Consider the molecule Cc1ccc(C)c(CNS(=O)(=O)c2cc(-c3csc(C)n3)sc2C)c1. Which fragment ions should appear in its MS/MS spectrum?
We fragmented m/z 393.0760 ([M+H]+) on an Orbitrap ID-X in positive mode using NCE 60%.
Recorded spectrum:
abundant [> 30 %]: 91.054 [C7H7+]	119.085 [C9H11+]	152.982
less abundant [5–30 %]: 105.070 [C8H9+]	106.065	118.042	134.060	150.037 [C8H8NS+]	153.990	194.009 [C9H8NS2+]	195.017 [C9H9NS2+]	210.004
